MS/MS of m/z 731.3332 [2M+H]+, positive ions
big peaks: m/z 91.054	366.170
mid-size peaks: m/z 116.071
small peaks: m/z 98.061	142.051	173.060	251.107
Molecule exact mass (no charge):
365.1627
Empirical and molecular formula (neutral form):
C22H23NO4
Give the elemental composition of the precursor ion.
C44H47N2O8+
Which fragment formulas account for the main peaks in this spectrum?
366.170 C22H24NO4+, 116.071 C5H10NO2+, 91.054 C7H7+
Which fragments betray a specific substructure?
91.054 = benzyl/tropylium
Putative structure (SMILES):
c1(OCc2ccccc2)ccc(C2CC2C(=O)N2CCC(C(=O)O)C2)cc1
Which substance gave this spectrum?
1-{2-[4-(benzyloxy)phenyl]cyclopropanecarbonyl}pyrrolidine-3-carboxylic acid
Which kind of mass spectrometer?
Bruker timsTOF Pro 2
Energy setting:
stepped 20/40/60 eV
CCS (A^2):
263.4
